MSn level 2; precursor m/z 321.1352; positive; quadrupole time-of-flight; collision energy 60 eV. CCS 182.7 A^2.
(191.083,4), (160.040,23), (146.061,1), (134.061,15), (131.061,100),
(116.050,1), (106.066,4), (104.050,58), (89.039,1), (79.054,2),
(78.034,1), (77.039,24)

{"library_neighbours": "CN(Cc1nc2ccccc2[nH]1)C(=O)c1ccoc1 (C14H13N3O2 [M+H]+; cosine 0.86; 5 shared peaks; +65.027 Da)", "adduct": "[M+H]+", "neutral_mass": "320.1273", "formula": "C18H16N4O2", "diagnostic_ions": "77.039 = phenyl", "smiles": "Cc1ccc2oc(C(=O)N(C)Cc3nc4ccccc4[nH]3)cc2n1"}
